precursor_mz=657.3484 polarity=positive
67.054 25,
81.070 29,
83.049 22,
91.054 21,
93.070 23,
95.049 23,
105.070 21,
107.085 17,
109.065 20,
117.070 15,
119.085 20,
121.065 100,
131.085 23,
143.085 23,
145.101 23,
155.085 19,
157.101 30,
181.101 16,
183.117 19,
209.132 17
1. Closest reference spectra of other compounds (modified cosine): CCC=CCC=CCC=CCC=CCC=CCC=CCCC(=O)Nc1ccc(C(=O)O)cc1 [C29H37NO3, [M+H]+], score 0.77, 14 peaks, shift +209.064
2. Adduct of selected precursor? [M+H]+
3. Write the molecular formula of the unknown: C33H52O13
4. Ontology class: Steroids and steroid derivatives / Steroidal glycosides
5. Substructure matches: ketone; alcohol; glycoside; steroid-type tetracycle
6. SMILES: CC(O)(C(=O)C1CC1(CO)COC1OC(CO)C(O)C(O)C1O)C1C(O)CC2C3CC=C4CC(O)CC(O)C4(C)C3C(O)CC21C
7. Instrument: Orbitrap ID-X
8. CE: NCE 60
